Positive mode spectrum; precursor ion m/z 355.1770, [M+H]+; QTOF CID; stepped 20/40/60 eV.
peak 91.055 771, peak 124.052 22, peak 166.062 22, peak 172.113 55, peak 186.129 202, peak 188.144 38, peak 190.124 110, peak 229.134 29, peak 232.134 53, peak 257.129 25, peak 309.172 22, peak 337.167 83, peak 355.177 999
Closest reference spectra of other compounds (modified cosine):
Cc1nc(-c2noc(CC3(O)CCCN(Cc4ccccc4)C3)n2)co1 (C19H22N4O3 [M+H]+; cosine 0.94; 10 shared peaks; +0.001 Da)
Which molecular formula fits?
C19H22N4O3
Which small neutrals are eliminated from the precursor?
H2O (water) to 337.167
Output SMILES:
Cc1ocnc1-c1noc(CC2(O)CCCN(Cc3ccccc3)C2)n1
